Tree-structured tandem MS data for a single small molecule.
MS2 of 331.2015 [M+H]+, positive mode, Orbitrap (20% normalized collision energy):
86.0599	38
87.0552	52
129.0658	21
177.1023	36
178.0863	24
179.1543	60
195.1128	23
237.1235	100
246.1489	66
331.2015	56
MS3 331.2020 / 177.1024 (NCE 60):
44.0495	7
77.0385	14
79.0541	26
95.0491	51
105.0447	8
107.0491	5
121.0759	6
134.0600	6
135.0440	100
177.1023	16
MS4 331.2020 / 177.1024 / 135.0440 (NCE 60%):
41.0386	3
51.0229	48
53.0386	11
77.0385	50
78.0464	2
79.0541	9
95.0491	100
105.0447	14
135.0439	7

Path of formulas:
C19H27N2O3+, minus C9H14O2 gives C10H13N2O+
1. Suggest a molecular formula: C19H26N2O3
2. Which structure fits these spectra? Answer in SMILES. CC(=O)N1CCN(C(=O)c2occ3c2CCC3)CC12CCCCC2
